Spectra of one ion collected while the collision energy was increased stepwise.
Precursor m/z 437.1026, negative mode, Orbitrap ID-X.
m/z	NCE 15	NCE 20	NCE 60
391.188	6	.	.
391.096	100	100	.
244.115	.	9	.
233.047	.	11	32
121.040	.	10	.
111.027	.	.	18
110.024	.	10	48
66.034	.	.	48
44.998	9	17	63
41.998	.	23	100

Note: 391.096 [C21H16ClN4O2-] is the top peak at low CE, replaced by 41.998 [CNO-] once the energy is high.
adduct	[M+HCOO]-
fragments	391.096 C21H16ClN4O2-, 121.040 C6H5N2O-, 66.034 C4H4N-, 41.998 CNO-
formula	C21H17ClN4O2
smiles	O=C(NCc1cccc(Cl)c1)c1cccn1Cc1nc(-c2ccccc2)no1
